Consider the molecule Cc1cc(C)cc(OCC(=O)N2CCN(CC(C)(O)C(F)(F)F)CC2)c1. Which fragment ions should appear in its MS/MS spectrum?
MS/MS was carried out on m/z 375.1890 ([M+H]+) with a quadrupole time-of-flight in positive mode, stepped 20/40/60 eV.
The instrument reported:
| m/z | rel. int. | ion |
|---|---|---|
| 375.1898 | 100 | C18H26F3N2O3+ |
| 105.0703 | 17 | C8H9+ |
| 135.0810 | 15 | C9H11O+ |
| 332.1476 | 8 | C16H21F3NO3+ |
| 213.1216 | 7 | C8H16F3N2O+ |
| 182.0794 | 7 | C7H11F3NO+ |
| 225.1217 | 6 | C9H16F3N2O+ |
| 170.0794 | 5 | C6H11F3NO+ |
| 156.0636 | 5 | C5H9F3NO+ |
| 211.1058 | 5 | C8H14F3N2O+ |
| 98.0844 | 4 | C5H10N2+ |
| 79.0551 | 4 |  |
